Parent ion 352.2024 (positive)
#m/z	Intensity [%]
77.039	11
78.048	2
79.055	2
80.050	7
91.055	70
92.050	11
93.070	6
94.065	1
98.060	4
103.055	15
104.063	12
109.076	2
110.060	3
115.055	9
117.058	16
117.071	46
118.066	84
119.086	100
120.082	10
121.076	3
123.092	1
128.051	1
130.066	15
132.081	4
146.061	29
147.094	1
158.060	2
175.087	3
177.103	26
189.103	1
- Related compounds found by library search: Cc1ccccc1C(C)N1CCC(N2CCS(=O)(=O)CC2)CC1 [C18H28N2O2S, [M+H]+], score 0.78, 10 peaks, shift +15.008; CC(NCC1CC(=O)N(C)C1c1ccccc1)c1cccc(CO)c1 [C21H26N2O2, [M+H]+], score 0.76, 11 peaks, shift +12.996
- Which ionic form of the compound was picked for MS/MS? [M+H]+
- Formula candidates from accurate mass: C21H25N3O2 (+1.3 ppm), C16H28F3N3S (-1.4 ppm), C15H27F2N3O4 (-5.2 ppm), C10H25N9O5 (-7.8 ppm); 32 CHNOPSFCl formulas within 10 ppm
- Formula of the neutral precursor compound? C21H25N3O2
- What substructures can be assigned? amide, lactam, benzene ring, pyridine
- Proposed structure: CCc1ccccc1CC(=O)NCC1CC(=O)N(C)C1c1cccnc1
- MS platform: Bruker timsTOF Pro 2
- CE: 60 eV
- Collision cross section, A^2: 183.1
